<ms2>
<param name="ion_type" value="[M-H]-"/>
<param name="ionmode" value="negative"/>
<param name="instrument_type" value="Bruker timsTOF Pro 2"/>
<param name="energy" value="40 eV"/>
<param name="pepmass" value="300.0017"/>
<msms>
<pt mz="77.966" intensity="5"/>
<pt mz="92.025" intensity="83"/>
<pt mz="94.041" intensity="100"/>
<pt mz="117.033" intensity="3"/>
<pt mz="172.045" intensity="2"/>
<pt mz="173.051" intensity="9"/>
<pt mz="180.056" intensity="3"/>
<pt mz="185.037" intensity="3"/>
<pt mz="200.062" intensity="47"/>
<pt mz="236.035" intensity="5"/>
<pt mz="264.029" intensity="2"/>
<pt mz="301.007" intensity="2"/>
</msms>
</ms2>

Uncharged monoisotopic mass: 301.0088
What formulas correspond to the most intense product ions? 94.041 C4H4N3-; 92.025 C4H2N3-; 77.966 NO2S-
Note: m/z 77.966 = NO2S-
Which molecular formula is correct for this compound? C11H9ClFN3O2S
Please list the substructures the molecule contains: aniline nitrogen, sulfonamide, benzene ring, pyrimidine, aryl fluoride, aryl chloride
Molecular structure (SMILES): Cc1cc(S(=O)(=O)Nc2ncccn2)c(Cl)cc1F
Which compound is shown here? 2-chloro-4-fluoro-5-methyl-N-(pyrimidin-2-yl)benzene-1-sulfonamide
